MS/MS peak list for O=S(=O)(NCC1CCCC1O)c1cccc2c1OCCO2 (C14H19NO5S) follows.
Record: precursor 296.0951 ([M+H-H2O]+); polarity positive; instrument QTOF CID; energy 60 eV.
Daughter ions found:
productMz = { 77.0386, 79.0178, 79.0545, 81.0695, 107.0130 };
intensity = { 10, 18, 4, 2, 100 };
label = ["C6H5+", "C5H3O+", "C6H7+", "C6H9+", "C6H3O2+"]
Collision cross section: 165.3
